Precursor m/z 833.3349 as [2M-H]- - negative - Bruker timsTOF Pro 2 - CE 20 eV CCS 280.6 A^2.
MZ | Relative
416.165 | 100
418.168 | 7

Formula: C21H27N3O4S
